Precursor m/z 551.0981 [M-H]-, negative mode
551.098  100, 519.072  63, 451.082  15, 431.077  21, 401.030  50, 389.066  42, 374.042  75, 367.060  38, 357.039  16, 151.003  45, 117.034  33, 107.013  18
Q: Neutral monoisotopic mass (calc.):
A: 552.1056
Q: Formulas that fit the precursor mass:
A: C31H20O10 (-0.5 ppm), C22H22F2N6O5S2 (-1.3 ppm), C20H23ClF2N4O10 (-3.1 ppm); 396 CHNOPSFCl formulas within 5 ppm
Q: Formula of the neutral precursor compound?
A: C31H20O10
Q: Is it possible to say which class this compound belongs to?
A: Phenylpropanoids and polyketides / Flavonoids
Q: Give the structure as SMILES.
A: COc1ccc(-c2cc(=O)c3c(O)cc(O)cc3o2)cc1-c1c(O)cc(O)c2c(=O)cc(-c3ccc(O)cc3)oc12
Q: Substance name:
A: Bilobetin
Q: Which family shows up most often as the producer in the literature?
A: Ginkgoaceae
Q: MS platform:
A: Orbitrap ID-X
Q: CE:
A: NCE 20/45/60 merged
